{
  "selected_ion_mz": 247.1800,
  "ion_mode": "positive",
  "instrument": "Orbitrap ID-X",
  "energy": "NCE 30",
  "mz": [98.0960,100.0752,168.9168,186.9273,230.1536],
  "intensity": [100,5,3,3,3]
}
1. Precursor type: [M+H]+
2. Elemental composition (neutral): C15H22N2O
3. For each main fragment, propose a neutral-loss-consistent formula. 100.0752 C5H10NO+; 98.0960 C6H12N+
4. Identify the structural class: Piperidinecarboxylic acids and derivatives
5. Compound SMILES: Cc1cccc(C)c1NC(=O)C1CCCCN1C
6. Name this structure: mepivacaine
